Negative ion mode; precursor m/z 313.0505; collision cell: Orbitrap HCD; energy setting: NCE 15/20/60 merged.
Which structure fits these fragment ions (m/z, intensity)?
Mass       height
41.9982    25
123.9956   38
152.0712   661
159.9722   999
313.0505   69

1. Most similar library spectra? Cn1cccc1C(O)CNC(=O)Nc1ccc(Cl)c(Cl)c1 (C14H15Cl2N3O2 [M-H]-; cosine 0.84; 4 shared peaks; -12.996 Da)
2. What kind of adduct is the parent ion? [M-H]-
3. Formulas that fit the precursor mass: C12H12ClFN4O3 (-1.3 ppm), C15H13F3O2S (-3.4 ppm), C14H16Cl2N2O2 (-3.5 ppm), C13H12F6S (+4.4 ppm); 42 CHNOPSFCl formulas within 5 ppm
4. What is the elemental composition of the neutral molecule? C14H16Cl2N2O2
5. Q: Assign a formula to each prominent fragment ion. 159.9722 C6H4Cl2N-; 152.0712 C8H10NO2-; 123.9956 C6H3ClN-
6. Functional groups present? amide, benzene ring, aryl chloride
7. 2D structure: NC(=O)C1CCCCC1C(=O)Nc1ccc(Cl)c(Cl)c1
8. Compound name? Lu AF21934
